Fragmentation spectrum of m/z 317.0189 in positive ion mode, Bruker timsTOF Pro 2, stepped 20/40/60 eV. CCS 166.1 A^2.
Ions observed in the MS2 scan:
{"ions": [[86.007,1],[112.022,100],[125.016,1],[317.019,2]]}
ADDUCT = [M+H]+
FORMULA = C12H13ClN2O2S2
FRAGMENTS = 112.022 C5H6NS+
NAME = 2-chloro-5-methyl-N-[(1S)-1-(1,3-thiazol-2-yl)ethyl]benzene-1-sulfonamide
SMILES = Cc1ccc(Cl)c(S(=O)(=O)NC(C)c2nccs2)c1
